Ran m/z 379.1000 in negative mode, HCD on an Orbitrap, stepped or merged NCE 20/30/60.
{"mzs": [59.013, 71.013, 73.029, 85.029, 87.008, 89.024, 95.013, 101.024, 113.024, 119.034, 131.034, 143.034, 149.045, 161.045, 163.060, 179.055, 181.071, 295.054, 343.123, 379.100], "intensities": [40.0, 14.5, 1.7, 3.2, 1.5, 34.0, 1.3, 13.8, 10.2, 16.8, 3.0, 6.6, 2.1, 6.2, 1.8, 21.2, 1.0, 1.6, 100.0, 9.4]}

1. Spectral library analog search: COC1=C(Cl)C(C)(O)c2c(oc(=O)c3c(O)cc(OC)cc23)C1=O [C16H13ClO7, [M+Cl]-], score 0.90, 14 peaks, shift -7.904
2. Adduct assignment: [M+Cl]-
3. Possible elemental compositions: C14H24ClF3N2S (+1.5 ppm), C13H23ClF2N2O4 (-2.4 ppm), C12H24O11 (-3.7 ppm), C12H15F3N8O (-4.3 ppm); 33 CHNOPSFCl formulas within 5 ppm
4. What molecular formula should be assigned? C12H24O11
5. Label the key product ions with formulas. 343.123 C12H23O11-; 179.055 C6H11O6-; 119.034 C4H7O4-; 89.024 C3H5O3-; 59.013 C2H3O2-
6. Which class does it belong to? Fatty Acyls / Fatty acyl glycosides
7. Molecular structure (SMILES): OCC(O)C(O)C(OC1OC(CO)C(O)C(O)C1O)C(O)CO
